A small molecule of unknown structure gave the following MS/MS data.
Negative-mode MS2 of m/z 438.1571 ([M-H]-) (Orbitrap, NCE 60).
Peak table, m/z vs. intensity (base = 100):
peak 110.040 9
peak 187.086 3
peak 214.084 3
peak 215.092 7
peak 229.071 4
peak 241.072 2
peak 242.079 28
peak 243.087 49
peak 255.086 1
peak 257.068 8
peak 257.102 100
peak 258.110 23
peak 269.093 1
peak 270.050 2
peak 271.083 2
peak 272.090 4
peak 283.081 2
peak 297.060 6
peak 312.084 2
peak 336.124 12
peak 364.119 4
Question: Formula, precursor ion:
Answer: C22H21FN5O4-
Question: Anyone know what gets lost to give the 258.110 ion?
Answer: C9H7FNO2
Question: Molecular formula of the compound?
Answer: C22H22FN5O4
Question: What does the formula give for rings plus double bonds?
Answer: 14
Question: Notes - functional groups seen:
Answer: amide, methoxy, benzene ring, pyrimidine, aryl fluoride
Question: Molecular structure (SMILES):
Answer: c12cc(OC)c(OC)cc1n(CC(=O)Nc1ccc(F)cc1)c(=O)n1nc(CCC)nc21
